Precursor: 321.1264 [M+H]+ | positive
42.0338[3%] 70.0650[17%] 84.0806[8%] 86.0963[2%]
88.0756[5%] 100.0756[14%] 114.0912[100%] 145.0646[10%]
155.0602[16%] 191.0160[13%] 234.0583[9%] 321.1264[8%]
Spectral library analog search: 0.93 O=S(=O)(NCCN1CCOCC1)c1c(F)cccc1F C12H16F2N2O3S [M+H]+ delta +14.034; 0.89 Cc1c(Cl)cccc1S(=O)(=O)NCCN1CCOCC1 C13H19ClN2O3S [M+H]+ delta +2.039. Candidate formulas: C14H22F2N2S2 (-0.4 ppm), C16H20N2O3S (-1.1 ppm), C10H19F3N2O6 (-1.2 ppm), C12H24F3O2PS (+1.4 ppm), C14H14F2N6O (-1.8 ppm); 30 CHNOPSFCl formulas within 5 ppm. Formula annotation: C16H20N2O3S. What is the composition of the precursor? C16H21N2O3S+. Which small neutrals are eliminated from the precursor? C4H9NO (morpholine) to 234.0583. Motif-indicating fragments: 100.0756 = methylene-morpholinium. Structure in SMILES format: O=S(=O)(NCCN1CCOCC1)c1ccc2ccccc2c1. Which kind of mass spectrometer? Orbitrap ID-X. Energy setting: 45% (normalized).
